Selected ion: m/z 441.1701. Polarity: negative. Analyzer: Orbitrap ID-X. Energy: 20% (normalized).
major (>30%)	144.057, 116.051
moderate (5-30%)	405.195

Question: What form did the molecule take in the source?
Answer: [M+Cl]-
Question: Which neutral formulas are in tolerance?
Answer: C16H31F4N2O3P (-0.4 ppm), C23H26N4O3 (+0.5 ppm), C16H26N10OS (-1.2 ppm), C10H25F3N10O4 (-1.3 ppm), C14H33Cl2FN6O2 (-4.7 ppm); 51 CHNOPSFCl formulas within 5 ppm
Question: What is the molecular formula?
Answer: C23H26N4O3
Question: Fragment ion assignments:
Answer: 405.195 C23H25N4O3-; 144.057 C8H6N3-; 116.051 C8H6N-
Question: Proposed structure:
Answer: CCOC(=O)C1=C(C)NC2=C(C(=O)CC(C)(C)C2)C1c1cn(-c2ccccc2)nn1
